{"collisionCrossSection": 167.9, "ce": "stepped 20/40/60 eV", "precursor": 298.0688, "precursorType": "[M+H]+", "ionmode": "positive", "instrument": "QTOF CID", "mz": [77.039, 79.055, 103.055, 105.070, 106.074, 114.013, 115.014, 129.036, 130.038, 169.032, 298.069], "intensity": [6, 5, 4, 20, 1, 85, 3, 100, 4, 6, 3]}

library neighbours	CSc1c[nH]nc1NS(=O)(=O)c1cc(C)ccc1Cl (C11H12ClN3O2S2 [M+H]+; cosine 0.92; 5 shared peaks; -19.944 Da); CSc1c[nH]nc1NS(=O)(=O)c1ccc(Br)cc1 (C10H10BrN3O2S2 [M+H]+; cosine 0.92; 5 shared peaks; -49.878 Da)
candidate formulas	C10H20NO3PS2 (-2.4 ppm), C12H15N3O2S2 (+3.2 ppm), C7H7F4N7O2 (+6.0 ppm), C12H10ClF2N5 (+7.6 ppm), C12H9F6NO (+9.1 ppm); 52 CHNOPSFCl formulas within 10 ppm
formula	C12H15N3O2S2
fragments	169.032 C8H9O2S+, 129.036 C6H9OS+, 114.013 C3H4N3S+, 105.070 C8H9+, 77.039 C6H5+
diagnostic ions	77.039 = phenyl
smiles	Cc1cc(S(=O)(=O)Nc2n[nH]cc2SC)ccc1C
name	3,4-dimethyl-N-[4-(methylsulfanyl)-1H-pyrazol-3-yl]benzene-1-sulfonamide
